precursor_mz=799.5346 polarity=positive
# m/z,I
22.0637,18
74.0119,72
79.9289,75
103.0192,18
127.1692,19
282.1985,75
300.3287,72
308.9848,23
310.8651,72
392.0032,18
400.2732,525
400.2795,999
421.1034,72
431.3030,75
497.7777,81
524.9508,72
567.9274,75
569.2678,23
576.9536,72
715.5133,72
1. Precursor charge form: [2M+H]+
2. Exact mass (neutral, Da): 399.2634
3. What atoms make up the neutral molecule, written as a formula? C22H33N5O2
4. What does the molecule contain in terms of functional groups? tertiary amine; urea; benzene ring; piperidine
5. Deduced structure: CC(C)N1C(=O)NC2CN(C(=O)NC3CCCN(Cc4ccccc4)C3)CCC21
6. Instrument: Bruker timsTOF Pro 2
7. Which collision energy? stepped 20/40/60 eV
8. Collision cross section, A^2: 264.3
